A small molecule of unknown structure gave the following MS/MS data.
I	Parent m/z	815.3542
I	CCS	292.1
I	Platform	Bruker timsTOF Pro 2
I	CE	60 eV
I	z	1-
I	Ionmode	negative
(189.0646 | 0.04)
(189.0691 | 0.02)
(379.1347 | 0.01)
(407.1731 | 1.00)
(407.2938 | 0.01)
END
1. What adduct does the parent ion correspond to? [2M-H]-
2. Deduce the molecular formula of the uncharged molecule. C22H24N4O4
3. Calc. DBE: 13
4. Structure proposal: CCN(CC)C(=O)c1cccc(NC(=O)c2ccc3c(=O)n(CC)c(=O)[nH]c3c2)c1
